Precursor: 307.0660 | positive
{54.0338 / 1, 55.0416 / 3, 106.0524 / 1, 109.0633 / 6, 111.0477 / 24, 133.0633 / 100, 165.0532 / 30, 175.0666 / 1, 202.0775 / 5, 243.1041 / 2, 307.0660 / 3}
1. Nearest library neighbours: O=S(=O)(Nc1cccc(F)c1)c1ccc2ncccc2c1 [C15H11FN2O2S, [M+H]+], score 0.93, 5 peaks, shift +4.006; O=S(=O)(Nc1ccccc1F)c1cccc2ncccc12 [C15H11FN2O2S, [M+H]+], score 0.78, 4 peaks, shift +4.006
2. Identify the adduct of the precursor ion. [M+H]+
3. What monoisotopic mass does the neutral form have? 306.0587
4. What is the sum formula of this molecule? C13H11FN4O2S
5. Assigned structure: Cc1nnc2ccc(S(=O)(=O)Nc3ccc(F)cc3)cn12
6. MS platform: Orbitrap ID-X
7. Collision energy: 45% (normalized)
